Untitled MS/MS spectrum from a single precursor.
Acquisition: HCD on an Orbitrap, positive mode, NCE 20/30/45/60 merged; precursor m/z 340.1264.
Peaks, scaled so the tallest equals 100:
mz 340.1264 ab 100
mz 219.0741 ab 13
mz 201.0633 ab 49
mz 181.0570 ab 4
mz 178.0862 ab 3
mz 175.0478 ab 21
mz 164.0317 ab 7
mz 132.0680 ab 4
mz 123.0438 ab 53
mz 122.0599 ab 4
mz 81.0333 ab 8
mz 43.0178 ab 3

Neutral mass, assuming [M+H]+: 340.1264 - 1.0073 = 339.1191 Da.
32 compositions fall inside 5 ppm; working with C16H16F3N3O2 (-1.0 ppm; RDBE 9).
Product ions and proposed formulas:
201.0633 C9H8F3N2+, loss of C7H9NO2
181.0570 C9H7F2N2+, loss of C7H10FNO2
175.0478 C7H6F3N2+, loss of C9H11NO2
132.0680 C8H8N2+, loss of C8H9F3NO2
123.0438 C7H7O2+, loss of C9H10F3N3
122.0599 C7H8NO+, loss of C9H9F3N2O
81.0333 C5H5O+, loss of C11H12F3N3O
Compound: Cc1cc(C(=O)NC2CN(c3cc(C(F)(F)F)ccn3)C2)c(C)o1; Formula: C16H16F3N3O2
Positional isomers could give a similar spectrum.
